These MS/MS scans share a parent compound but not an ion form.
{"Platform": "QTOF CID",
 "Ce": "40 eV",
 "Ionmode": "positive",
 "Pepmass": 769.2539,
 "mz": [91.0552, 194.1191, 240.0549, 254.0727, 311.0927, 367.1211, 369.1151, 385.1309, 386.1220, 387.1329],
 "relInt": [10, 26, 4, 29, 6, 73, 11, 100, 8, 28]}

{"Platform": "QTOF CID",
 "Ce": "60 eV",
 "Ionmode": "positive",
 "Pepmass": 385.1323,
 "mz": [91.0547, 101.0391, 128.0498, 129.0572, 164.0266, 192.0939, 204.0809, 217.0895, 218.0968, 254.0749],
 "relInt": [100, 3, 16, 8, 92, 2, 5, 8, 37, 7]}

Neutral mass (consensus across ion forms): 384.1233 from 769.2539 as [2M+H]+, 384.1250 from 385.1323 as [M+H]+
Identify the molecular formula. C21H21ClN2O3. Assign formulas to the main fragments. from the [2M+H]+ precursor, 385.1309 C21H22ClN2O3+, 367.1211 C21H20ClN2O2+, 194.1191 C11H16NO2+, 91.0552 C7H7+. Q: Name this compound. 3-[N-benzyl-2-(6-chloro-1H-indol-3-yl)acetamido]-2-methylpropanoic acid. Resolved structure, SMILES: CC(CN(Cc1ccccc1)C(=O)Cc1c[nH]c2cc(Cl)ccc12)C(=O)O.
